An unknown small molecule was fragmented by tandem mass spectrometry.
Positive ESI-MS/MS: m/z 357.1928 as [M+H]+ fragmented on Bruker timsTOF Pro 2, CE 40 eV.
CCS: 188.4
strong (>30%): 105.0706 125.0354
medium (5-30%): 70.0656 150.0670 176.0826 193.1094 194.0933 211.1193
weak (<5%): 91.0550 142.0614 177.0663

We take [M+H]+, so the intact neutral weighs 357.1928 - 1.0073 = 356.1855 Da.
Mass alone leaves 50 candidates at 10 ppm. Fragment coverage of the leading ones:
C12H24N10OS 0.0 ppm, 100%
C16H25FN4O4 -1.3 ppm, 100%
C19H24N4O3 +1.9 ppm, 100%
Coverage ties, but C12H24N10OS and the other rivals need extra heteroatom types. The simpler C19H24N4O3 is right (+1.9 ppm; RDBE 10).
Explaining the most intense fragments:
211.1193 C9H15N4O2+, loss of C10H10O
194.0933 C9H12N3O2+, loss of C10H13NO
193.1094 C9H13N4O+, loss of C10H12O2
125.0354 C5H5N2O2+, loss of C14H20N2O
105.0706 C8H9+, loss of C11H16N4O3
Cleaved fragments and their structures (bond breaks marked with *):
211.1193 *NC1CC(NC(=O)c2cc(O)n(C)n2)C1
194.0933 *C1CC(NC(=O)c2cc(O)n(C)n2)C1
193.1094 *NC1CC(NC(=O)c2cc(*)n(C)n2)C1
125.0354 *C(=O)c1cc(O)n(C)n1
Solution: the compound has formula C19H24N4O3 and SMILES n1(C)nc(C(=O)NC2CC(NC(=O)CC(C)c3ccccc3)C2)cc1O.
